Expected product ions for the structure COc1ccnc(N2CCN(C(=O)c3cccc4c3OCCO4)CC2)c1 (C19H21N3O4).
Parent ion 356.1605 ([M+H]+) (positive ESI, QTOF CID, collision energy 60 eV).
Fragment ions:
|| M/Z || I(rel) || assignment ||
|| 77.040 || 0.173 || C6H5+ ||
|| 79.055 || 0.138 || C6H7+ ||
|| 107.013 || 0.955 || C6H3O2+ ||
|| 107.050 || 0.219 || C7H7O+ ||
|| 121.029 || 0.083 || C7H5O2+ ||
|| 135.045 || 0.119 || C8H7O2+ ||
|| 137.024 || 0.104 || C7H5O3+ ||
|| 163.040 || 1.000 || C9H7O3+ ||
